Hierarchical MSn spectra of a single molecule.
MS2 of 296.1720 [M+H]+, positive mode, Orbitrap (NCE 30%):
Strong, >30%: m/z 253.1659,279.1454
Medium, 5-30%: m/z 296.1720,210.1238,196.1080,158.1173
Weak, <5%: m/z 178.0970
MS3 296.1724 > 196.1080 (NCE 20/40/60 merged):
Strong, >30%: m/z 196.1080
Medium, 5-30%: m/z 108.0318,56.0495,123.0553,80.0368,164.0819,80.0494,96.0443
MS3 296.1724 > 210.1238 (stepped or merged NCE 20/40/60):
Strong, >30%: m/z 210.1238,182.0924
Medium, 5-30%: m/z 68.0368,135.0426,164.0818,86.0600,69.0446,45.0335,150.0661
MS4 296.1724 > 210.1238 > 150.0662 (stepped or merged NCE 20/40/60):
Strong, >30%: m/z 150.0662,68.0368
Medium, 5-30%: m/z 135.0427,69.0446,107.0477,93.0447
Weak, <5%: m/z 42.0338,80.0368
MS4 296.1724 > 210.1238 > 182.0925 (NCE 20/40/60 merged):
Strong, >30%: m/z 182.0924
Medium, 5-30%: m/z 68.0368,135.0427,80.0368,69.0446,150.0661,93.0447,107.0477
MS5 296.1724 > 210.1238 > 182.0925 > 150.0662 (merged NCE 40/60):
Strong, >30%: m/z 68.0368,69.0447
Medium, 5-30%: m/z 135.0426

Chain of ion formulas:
C13H22N5O3+ -(C4H8N2O)-> C9H14N3O2+
C13H22N5O3+ -(C3H6N2O)-> C10H16N3O2+ -(C3H8O)-> C7H8N3O+
C13H22N5O3+ -(C3H6N2O)-> C10H16N3O2+ -(C2H4)-> C8H12N3O2+ -(CH4O)-> C7H8N3O+
Q: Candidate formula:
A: C13H21N5O3
Q: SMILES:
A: C(N)(=O)N1CCCN(c2cc(OC)nc(COC)n2)CC1
Q: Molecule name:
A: 4-[6-methoxy-2-(methoxymethyl)pyrimidin-4-yl]-1,4-diazepane-1-carboxamide
